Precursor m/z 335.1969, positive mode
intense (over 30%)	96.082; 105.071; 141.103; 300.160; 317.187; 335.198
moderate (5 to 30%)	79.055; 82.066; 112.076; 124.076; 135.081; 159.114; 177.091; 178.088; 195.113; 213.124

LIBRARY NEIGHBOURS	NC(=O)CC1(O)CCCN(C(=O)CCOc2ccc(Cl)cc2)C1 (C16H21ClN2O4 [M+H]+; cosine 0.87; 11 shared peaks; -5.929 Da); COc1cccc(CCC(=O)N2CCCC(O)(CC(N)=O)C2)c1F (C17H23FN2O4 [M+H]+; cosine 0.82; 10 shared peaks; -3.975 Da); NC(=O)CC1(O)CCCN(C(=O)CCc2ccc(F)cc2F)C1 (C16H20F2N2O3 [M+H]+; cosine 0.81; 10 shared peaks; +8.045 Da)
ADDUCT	[M+H]+
FORMULA	C18H26N2O4
SMILES	Cc1cccc(C)c1OCCC(=O)N1CCCC(O)(CC(N)=O)C1
INSTRUMENT	Bruker timsTOF Pro 2
COLLISION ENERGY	20/40/60 eV combined
CCS	181.3
